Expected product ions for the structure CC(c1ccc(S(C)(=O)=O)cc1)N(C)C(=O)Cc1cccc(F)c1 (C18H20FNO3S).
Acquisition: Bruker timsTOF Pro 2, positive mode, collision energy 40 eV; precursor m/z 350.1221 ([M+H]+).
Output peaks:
| MZ | Int. | label |
| ----- | ----- | ----- |
| 121.065 | 999 |  |
| 109.045 | 609 | C7H6F+ |
| 168.083 | 275 | C9H11FNO+ |
| 183.048 | 127 |  |
| 93.070 | 96 | C7H9+ |
| 103.055 | 70 | C8H7+ |
| 104.062 | 63 | C8H8+ |
| 91.055 | 62 | C7H7+ |
| 77.039 | 45 | C6H5+ |
| 111.061 | 43 | C7H8F+ |
